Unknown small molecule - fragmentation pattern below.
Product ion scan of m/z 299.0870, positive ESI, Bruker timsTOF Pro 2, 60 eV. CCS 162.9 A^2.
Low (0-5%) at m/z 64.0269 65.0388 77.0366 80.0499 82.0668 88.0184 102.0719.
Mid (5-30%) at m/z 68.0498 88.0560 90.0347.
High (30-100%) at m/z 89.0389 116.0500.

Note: [M+H]+ assumed; M = 299.0870 - 1.0073 = 298.0797 Da.
Formula: C13H15FN2O3S, +3.3 ppm, RDBE 7 (one of 54 candidates at 10 ppm).
Fragment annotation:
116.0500 C8H6N+, loss of C5H10FNO3S
102.0719 C5H9FN+, loss of C8H7NO3S
89.0389 C7H5+, loss of C6H11FN2O3S
88.0560 C4H7FN+, loss of C9H9NO3S
68.0498 C4H6N+, loss of C9H10FNO3S
Taken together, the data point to Cc1ccc(C#N)cc1S(=O)(=O)N1CC(F)CC1CO (C13H15FN2O3S).
